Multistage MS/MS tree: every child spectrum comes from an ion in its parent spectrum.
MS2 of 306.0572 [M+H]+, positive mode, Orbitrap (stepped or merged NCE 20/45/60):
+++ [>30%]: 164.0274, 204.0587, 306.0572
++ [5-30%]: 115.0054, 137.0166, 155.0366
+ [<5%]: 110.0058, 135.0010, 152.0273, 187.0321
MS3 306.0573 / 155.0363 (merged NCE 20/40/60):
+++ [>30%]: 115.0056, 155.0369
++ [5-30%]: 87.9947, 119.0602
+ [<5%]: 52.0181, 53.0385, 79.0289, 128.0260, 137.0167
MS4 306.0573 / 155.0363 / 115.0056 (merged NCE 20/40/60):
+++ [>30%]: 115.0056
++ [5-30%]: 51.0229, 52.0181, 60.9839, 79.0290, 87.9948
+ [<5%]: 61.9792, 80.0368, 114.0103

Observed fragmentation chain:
C13H13ClN5S+, minus C6H5N3S gives C7H8ClN2+, minus C3H4 gives C4H4ClN2+
Chemical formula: C13H12ClN5S. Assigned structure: Clc1cnn(CC2CN(c3ncnc4ccsc34)C2)c1.
